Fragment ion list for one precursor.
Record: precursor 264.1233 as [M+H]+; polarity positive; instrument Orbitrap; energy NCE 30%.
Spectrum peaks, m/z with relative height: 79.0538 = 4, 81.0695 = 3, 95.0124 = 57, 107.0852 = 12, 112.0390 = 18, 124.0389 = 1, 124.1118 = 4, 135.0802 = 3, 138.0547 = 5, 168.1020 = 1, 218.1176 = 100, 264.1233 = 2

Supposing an [M+H]+ ion, M works out to 264.1233 - 1.0073 = 263.1160 Da.
8 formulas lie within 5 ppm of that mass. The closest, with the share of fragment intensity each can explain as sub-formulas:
C14H17NO4 +1.0 ppm, 100%
C7H17N7O2S -1.6 ppm, 91%
C11H18FNO5 -3.3 ppm, 68%
C9H18ClN5O2 +4.3 ppm, 20%
C8H18N5O3P +4.9 ppm, 52%
C7H17N7O2S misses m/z 107.0852; C14H17NO4 gets it as C8H11+.
Fragment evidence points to C14H17NO4; deviation +1.0 ppm, 7 rings plus double bonds.
Sub-formulas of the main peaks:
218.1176 C13H16NO2+, loss of formic acid (or H2O + CO) (CH2O2)
138.0547 C7H8NO2+, loss of C7H10O2
124.1118 C8H14N+, loss of C6H4O4
112.0390 C5H6NO2+, loss of C9H12O2
107.0852 C8H11+, loss of C6H7NO4
95.0124 C5H3O2+, loss of C9H15NO2
79.0538 C6H7+, loss of C8H11NO4
The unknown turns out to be 1-(furan-2-carbonyl)-octahydro-1H-indole-2-carboxylic acid; its formula is C14H17NO4 and its SMILES is O=C(O)C1CC2CCCCC2N1C(=O)c1ccco1.
